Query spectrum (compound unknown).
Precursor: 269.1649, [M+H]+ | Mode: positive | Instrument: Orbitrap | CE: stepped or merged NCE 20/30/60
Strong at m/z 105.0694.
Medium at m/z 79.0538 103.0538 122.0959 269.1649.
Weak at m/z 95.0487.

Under [M+H]+, neutral M equals 269.1649 - 1.0073 = 268.1576 Da.
Exam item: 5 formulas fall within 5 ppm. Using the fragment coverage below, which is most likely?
C17H20N2O +0.2 ppm, 100%
C7H18F2N8O +1.7 ppm, 92%
C14H21FN2O2 -4.0 ppm, 100%
Parsimony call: C17H20N2O (+0.2 ppm, RDBE 9) beats C14H21FN2O2, which covers the fragments equally but needs more heteroatom kinds.
Explained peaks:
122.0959 C8H12N+, loss of C9H9NO
105.0694 C8H9+, loss of C9H12N2O
103.0538 C8H7+, loss of C9H14N2O
79.0538 C6H7+, loss of C11H14N2O
The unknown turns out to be 1,3-Diphenethylurea; its formula is C17H20N2O and its SMILES is O=C(NCCc1ccccc1)NCCc1ccccc1.
State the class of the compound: Benzene and substituted derivatives
